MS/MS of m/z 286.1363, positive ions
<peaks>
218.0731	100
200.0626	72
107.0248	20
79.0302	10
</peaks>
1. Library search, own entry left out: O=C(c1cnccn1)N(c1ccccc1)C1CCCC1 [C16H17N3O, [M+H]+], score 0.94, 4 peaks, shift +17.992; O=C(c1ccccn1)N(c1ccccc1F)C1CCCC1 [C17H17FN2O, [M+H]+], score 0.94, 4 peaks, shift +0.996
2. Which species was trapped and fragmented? [M+H]+
3. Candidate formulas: C15H21ClFNO (-1.9 ppm), C10H24ClN3O2S (+4.4 ppm), C16H16FN3O (+4.5 ppm); 21 CHNOPSFCl formulas within 10 ppm
4. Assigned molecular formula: C16H16FN3O
5. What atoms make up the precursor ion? C16H17FN3O+
6. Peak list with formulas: 218.0731 C11H9FN3O+; 200.0626 C11H7FN3+; 107.0248 C5H3N2O+
7. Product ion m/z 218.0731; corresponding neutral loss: C5H8
8. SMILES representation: c1cccc(F)c1N(C(=O)c1cnccn1)C1CCCC1
9. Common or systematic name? N-cyclopentyl-N-(2-fluorophenyl)pyrazine-2-carboxamide
10. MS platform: Bruker timsTOF Pro 2
11. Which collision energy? 20 eV
12. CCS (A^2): 160.0
